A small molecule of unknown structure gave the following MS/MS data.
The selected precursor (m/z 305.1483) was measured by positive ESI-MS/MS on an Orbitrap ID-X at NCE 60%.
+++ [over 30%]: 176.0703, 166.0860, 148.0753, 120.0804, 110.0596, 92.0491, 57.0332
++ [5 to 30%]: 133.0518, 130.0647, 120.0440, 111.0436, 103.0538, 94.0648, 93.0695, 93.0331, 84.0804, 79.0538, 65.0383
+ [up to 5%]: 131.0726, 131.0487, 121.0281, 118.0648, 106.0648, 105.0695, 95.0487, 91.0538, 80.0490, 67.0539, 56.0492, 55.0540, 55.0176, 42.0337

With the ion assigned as [M+H]+, the free molecule has mass 305.1483 - 1.0073 = 304.1410.
How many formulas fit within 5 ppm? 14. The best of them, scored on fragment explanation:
C10H21N6O3P -0.8 ppm, 82%
C9H17FN8O3 +0.9 ppm, 99%
C16H20N2O4 -4.2 ppm, 100%
C12H16N8O2 +4.6 ppm, 100%
Fragment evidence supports C16H20N2O4 and C12H16N8O2 equally; accepted formula C16H20N2O4 at -4.2 ppm with RDBE 8.
Explaining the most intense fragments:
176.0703 C10H10NO2+, loss of C6H11NO2
148.0753 C9H10NO+, loss of C7H11NO3
120.0804 C8H10N+, loss of C8H11NO4
110.0596 C6H8NO+, loss of C10H13NO3
57.0332 C3H5O+, loss of C13H16N2O3
Correct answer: CCC(=O)Nc1cccc(C(=O)N2CCCC(C(=O)O)C2)c1 with formula C16H20N2O4
